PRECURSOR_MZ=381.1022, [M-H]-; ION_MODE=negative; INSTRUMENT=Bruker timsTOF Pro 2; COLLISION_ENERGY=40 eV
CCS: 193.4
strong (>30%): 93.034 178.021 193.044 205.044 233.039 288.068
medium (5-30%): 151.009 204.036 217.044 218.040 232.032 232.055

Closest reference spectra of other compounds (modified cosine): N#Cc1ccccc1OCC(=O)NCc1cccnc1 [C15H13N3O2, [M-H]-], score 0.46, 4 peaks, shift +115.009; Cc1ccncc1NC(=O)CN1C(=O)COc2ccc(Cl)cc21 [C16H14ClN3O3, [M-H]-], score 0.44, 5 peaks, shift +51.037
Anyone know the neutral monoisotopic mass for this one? 382.1100
Formulas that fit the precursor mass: C19H18N4O3S (-1.3 ppm), C9H25ClFN6O3PS (-6.3 ppm), C14H16ClFN8O2 (+6.8 ppm), C17H20F5O2P (-6.9 ppm); 154 CHNOPSFCl formulas within 10 ppm
What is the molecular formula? C19H18N4O3S
Peak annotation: 205.044 C10H9N2OS-, 193.044 C9H9N2OS-, 178.021 C8H6N2OS-, 93.034 C6H5O-
Inferred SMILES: c1cccc(OCc2noc(CCc3nc(=O)c4c(C)c(C)sc4[nH]3)n2)c1
